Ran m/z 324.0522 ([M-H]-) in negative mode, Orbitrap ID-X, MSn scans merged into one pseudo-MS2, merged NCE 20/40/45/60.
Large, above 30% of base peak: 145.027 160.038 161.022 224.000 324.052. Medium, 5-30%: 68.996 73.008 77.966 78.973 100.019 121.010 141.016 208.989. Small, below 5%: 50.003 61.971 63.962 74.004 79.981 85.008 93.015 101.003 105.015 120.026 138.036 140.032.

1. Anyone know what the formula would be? C12H14F3NO4S
2. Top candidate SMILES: O=S(=O)(NCC1(O)CCOC1)c1ccc(C(F)(F)F)cc1
